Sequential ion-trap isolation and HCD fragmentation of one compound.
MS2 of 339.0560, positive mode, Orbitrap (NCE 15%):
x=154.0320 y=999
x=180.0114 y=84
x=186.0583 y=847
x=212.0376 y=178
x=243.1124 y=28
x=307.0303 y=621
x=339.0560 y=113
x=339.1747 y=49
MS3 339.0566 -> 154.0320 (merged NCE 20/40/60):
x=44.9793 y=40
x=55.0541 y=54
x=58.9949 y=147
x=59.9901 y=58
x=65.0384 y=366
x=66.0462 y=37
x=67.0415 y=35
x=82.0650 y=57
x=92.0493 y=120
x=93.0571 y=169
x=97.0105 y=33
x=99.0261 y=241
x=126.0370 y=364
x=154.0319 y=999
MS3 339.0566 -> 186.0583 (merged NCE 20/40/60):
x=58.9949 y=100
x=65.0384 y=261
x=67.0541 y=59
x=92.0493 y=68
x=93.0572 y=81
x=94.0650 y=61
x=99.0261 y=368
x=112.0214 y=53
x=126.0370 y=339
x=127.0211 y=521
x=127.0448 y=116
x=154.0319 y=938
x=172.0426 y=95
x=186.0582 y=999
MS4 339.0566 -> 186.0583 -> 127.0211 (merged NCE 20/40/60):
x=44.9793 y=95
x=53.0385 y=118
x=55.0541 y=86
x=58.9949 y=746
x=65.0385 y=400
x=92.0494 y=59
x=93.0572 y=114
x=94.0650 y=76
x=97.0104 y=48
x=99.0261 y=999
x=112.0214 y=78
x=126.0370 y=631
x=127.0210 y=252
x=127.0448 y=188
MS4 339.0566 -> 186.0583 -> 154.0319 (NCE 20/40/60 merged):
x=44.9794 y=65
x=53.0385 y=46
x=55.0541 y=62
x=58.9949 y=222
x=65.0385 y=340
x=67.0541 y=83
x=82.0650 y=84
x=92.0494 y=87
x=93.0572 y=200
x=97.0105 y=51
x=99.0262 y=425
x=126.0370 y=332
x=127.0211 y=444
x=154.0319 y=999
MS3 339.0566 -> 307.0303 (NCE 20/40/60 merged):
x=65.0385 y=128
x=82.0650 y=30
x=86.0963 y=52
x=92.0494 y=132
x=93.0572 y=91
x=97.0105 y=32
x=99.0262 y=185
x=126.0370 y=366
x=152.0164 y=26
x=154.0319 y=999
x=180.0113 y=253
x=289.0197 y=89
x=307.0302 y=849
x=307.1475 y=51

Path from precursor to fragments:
C15H16ClN2O3S+ -(C8H8ClNO2)-> C7H8NOS+
C15H16ClN2O3S+ -(C7H4ClNO)-> C8H12NO2S+ -(C2H5NO)-> C6H7OS+
C15H16ClN2O3S+ -(C7H4ClNO)-> C8H12NO2S+ -(CH4O)-> C7H8NOS+
C15H16ClN2O3S+ -(CH4O)-> C14H12ClN2O2S+
Q: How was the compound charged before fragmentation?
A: [M+H]+
Q: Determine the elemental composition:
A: C15H15ClN2O3S
Q: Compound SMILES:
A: COC(=O)c1c(NC(=O)Nc2cccc(Cl)c2)sc(C)c1C
